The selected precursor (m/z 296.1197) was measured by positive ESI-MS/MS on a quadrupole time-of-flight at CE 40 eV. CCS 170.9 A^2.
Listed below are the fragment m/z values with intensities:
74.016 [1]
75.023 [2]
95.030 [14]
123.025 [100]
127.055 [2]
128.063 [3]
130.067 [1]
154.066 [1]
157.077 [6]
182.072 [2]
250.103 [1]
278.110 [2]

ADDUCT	[M+H]+
FORMULA	C17H14FN3O
SMILES	Cc1n[nH]c(-c2ccccc2)c1NC(=O)c1ccccc1F
